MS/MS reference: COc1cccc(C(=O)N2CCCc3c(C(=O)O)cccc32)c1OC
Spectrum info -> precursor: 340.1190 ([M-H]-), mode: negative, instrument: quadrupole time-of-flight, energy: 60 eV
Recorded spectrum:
91.0182[0.73],92.0263[0.58],93.0341[0.10],104.0499[0.09],108.0210[0.19],122.0365[0.29],128.0500[0.86],130.0651[1.00],131.0728[0.12],131.0753[0.28],132.0834[0.11],135.0089[0.32],148.0177[0.26],192.0832[0.07],266.0818[0.15]
